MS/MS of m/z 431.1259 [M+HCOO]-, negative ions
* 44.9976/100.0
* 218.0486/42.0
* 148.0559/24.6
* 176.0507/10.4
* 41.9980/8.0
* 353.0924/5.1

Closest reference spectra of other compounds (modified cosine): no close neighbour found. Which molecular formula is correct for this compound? C20H19FN2O5. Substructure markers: 41.9980 = cyanate. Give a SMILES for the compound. COC(=O)N1CCc2ccc(F)cc2C1C(=O)NCc1ccc2c(c1)OCO2. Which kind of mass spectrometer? Orbitrap ID-X. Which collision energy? NCE 60%.
